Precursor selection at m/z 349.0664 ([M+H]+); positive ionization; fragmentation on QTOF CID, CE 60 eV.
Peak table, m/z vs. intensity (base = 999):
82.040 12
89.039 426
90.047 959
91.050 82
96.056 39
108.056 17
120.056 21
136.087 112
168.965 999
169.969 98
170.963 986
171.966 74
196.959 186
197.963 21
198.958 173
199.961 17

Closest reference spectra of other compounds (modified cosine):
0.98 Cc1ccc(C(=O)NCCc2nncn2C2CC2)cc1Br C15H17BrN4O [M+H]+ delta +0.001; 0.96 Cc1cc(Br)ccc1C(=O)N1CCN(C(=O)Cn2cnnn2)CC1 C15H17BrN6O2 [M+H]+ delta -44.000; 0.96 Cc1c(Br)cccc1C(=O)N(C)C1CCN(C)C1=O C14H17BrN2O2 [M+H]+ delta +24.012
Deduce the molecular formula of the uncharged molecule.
C15H17BrN4O
Which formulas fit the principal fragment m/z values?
196.959 C8H6BrO+, 168.965 C7H6Br+, 136.087 C7H10N3+, 96.056 C4H6N3+, 90.047 C7H6+, 89.039 C7H5+
Calculate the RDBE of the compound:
9
Output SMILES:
Cc1c(Br)cccc1C(=O)NCCc1nncn1C1CC1
